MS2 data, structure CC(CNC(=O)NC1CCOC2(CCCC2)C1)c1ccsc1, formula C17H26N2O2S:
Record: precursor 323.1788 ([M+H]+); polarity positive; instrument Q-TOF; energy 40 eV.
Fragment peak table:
mz = [67.0548,74.0607,77.0392,79.0549,91.0550,93.0705,95.0861,97.0112,105.0703,109.1015,121.1016,125.0423,139.1123,142.0689,168.0485,185.0748]
intensity = [7,33,10,32,7,48,45,67,2,7,25,100,5,2,5,3]
